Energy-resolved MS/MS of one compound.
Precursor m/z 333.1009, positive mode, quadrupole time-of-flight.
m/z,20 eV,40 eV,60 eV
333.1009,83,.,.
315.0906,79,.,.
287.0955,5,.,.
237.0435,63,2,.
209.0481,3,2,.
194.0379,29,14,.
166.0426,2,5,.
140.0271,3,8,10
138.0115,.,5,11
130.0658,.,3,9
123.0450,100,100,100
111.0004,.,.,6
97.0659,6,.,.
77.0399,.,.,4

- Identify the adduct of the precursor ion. [M+H]+
- Fragment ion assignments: 315.0906 C17H16ClN2O2+; 237.0435 C11H10ClN2O2+; 194.0379 C10H9ClNO+; 138.0115 C7H5ClN+; 123.0450 C7H7O2+
- What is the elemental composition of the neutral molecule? C17H17ClN2O3
- SMILES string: Cc1cc(C)c(C(=O)NC2CCN(c3ccccc3Cl)C2=O)o1
- Name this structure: N-[1-(2-chlorophenyl)-2-oxopyrrolidin-3-yl]-3,5-dimethylfuran-2-carboxamide
